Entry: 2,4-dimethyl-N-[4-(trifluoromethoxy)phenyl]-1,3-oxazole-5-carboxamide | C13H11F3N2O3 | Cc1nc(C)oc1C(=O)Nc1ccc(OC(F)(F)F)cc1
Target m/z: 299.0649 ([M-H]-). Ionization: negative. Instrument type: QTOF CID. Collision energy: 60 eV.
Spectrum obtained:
<peaks>
78.0357|4
84.9911|100 CF3O-
96.0461|55
118.0310|4
134.0255|4
</peaks>
Collision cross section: 165.9
